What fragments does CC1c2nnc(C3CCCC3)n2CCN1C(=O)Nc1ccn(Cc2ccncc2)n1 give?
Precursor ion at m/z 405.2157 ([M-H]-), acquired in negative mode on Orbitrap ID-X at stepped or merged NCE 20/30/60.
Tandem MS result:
mz,intensity,formula
81.033,9,C3H3N3-
145.076,2,C9H9N2-
162.103,33,C9H12N3-
163.111,9,C9H13N3-
164.119,5,C9H14N3-
173.083,7,C9H9N4-
195.101,7,
205.145,100,C11H17N4-
242.104,5,C12H12N5O-
405.216,5,C21H25N8O-
